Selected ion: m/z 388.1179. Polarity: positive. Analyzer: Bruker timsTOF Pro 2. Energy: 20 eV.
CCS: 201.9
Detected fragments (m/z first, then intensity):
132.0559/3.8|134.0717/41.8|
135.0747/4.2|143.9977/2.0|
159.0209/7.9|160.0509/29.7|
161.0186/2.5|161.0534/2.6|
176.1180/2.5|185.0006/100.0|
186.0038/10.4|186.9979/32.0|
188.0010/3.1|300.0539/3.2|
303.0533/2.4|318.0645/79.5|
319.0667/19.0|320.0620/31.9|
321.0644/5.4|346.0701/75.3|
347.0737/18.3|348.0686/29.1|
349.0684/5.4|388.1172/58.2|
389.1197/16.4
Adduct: [M+H]+
Formula: C18H18ClN5O3
Fragments: 346.0701 C15H13ClN5O3+; 185.0006 C8H6ClO3+; 159.0209 C7H8ClO2+
Neutral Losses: C3H6 (propene) to 346.0701
Smiles: COc1cc(C(=O)Nc2cccc(-n3cnnn3)c2)cc(Cl)c1OC(C)C
